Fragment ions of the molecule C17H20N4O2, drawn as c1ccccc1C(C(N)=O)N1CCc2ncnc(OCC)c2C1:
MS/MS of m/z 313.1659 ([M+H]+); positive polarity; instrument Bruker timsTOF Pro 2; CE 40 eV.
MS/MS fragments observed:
intense (above 30% of base peak): m/z 151.087 [C8H11N2O+]	123.056 [C6H7N2O+]	106.065 [C7H8N+]
moderate (5-30%): m/z 268.145 [C16H18N3O+]	240.113 [C14H14N3O+]	134.060 [C8H8NO+]	118.065 [C8H8N+]	96.045 [C5H6NO+]	91.054 [C7H7+]	79.055 [C6H7+]
faint (below 5%): m/z 180.114 [C9H14N3O+]	137.071 [C7H9N2O+]	135.057 [C7H7N2O+]
CCS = 172.9
